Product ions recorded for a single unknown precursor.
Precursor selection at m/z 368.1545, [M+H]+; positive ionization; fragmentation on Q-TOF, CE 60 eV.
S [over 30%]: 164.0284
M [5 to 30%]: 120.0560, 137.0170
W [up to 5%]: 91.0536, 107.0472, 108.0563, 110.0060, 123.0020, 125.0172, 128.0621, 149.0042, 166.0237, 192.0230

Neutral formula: C19H21N5OS. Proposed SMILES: Cn1cc(-c2ncc(C(=O)N3CC(CN)C(c4ccccc4)C3)s2)cn1.
